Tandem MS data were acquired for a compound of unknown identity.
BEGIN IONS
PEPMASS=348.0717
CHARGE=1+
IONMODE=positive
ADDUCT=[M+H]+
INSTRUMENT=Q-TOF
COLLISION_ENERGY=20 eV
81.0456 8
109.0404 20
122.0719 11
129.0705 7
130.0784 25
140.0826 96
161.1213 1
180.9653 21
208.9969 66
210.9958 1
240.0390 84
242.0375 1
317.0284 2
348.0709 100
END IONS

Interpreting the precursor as [M+H]+ gives M = 348.0717 - 1.0073, i.e. 347.0644 Da.
Elemental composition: C16H18BrN3O, +3.2 ppm, RDBE 9.
Taking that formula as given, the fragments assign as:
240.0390 C11H15BrN+, loss of C5H4N2O
208.9969 C10H10Br+, loss of C6H9N3O
180.9653 C8H6Br+, loss of C8H13N3O
140.0826 C6H10N3O+, loss of C10H9Br
130.0784 C10H10+, loss of C6H9BrN3O
129.0705 C10H9+, loss of C6H10BrN3O
122.0719 C6H8N3+, loss of C10H11BrO
109.0404 C5H5N2O+, loss of C11H14BrN
81.0456 C4H5N2+, loss of C12H14BrNO
Fragment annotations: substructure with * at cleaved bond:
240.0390 *N(C)CC1(c2ccc(Br)cc2)CC1
208.9969 *CC1(c2ccc(Br)cc2)CC1
140.0826 *N(C)C(=O)Cc1ccn[nH]1
130.0784 *CC1(c2ccc(*)cc2)CC1
The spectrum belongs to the C16H18BrN3O compound C1(CN(C)C(=O)Cc2ccn[nH]2)(c2ccc(Br)cc2)CC1.
